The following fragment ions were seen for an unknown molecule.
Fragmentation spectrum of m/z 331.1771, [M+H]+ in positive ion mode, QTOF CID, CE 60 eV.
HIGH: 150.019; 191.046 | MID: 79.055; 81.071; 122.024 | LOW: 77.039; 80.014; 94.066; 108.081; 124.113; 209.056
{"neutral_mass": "330.1692", "formula": "C17H22N4O3", "groups": "amide, tertiary amine, piperidine, furan, pyrimidine", "smiles": "Cc1oc2ncn(C)c(=O)c2c1C(=O)N1CCC12CCN(C)CC2"}
